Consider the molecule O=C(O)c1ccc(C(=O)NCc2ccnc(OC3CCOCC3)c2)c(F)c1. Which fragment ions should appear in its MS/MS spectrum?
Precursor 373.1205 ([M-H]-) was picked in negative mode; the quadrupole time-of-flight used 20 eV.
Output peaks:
strong (>30%): 373.121 [C19H18FN2O5-] 329.130 [C18H18FN2O3-] 245.073 [C13H10FN2O2-] 309.124 [C18H17N2O3-] 225.067 [C13H9N2O2-]
medium (5-30%): 233.092 [C12H13N2O3-]
weak (<5%): 149.036 [C7H5N2O2-] 224.059 117.022 [C7H3NO-] 281.131
